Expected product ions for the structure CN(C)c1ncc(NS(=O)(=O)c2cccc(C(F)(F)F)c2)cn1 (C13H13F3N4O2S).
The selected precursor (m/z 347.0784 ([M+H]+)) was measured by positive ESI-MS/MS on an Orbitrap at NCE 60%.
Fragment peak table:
-----
68.0365; 5%
82.0521; 35%
95.0473; 11% <C4H5N3+>
96.0552; 19% <C4H6N3+>
109.0630; 73% <C5H7N3+>
110.0710; 4% <C5H8N3+>
111.0786; 48%
123.0660; 93% <C5H7N4+>
137.0816; 3% <C6H9N4+>
138.0896; 100% <C6H10N4+>
-----
